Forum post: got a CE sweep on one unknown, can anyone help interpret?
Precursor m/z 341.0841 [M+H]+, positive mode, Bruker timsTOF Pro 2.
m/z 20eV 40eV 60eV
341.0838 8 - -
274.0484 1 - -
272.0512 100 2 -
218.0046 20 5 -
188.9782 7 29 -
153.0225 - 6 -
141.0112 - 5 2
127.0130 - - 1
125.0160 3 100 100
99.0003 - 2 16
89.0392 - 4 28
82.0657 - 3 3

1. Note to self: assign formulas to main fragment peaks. 272.0512 C12H15ClNO2S+; 218.0046 C8H9ClNO2S+; 188.9782 C7H6ClO2S+; 89.0392 C7H5+
2. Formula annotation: C14H17ClN4O2S
3. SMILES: Cc1cccc(Cl)c1S(=O)(=O)N1CCCC(n2ccnn2)C1
